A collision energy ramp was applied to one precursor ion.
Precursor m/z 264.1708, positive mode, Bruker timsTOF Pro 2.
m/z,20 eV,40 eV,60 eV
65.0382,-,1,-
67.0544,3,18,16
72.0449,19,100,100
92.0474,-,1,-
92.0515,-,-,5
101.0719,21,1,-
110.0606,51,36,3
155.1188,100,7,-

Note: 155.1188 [C8H15N2O+] is the top peak at low CE, replaced by 72.0449 [C3H6NO+] once the energy is high.
1. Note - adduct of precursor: [M+H]+
2. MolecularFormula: C14H21N3O2
3. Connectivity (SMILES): Cc1ccc(OC2CCN(C(=O)N(C)C)CC2)nc1
4. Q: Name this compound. N,N-dimethyl-4-[(5-methylpyridin-2-yl)oxy]piperidine-1-carboxamide
